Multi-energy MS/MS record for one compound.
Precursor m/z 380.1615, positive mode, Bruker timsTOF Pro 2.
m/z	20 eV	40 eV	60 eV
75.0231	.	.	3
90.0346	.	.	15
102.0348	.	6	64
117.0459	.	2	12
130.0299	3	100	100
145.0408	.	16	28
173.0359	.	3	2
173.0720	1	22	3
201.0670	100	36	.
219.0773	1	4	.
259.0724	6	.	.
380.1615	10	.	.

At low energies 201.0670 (C11H9N2O2+) dominates the spectrum; 130.0299 (C8H4NO+) does so at high energies.
1. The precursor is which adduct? [M+H]+
2. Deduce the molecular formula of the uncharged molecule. C21H21N3O4
3. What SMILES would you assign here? CCn1nc(C(=O)OCC(=O)Nc2c(C)cccc2C)c2ccccc2c1=O
4. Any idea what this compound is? [(2,6-dimethylphenyl)carbamoyl]methyl 3-ethyl-4-oxo-3,4-dihydrophthalazine-1-carboxylate
